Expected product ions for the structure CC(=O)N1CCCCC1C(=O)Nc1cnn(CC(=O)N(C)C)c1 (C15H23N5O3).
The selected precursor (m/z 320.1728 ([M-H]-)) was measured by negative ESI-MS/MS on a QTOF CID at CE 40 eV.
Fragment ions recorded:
strong (>30%): 108.0208 [C4H2N3O-] 278.1627 [C13H20N5O2-]
medium (5-30%): 152.0712 [C8H10NO2-] 192.1015
weak (<5%): 81.0339 [C5H5O-] 95.0257 [C4H3N2O-] 122.0353 [C5H4N3O-] 167.0930 [C7H11N4O-] 205.1091 [C10H13N4O-] 251.1522 [C12H19N4O2-]
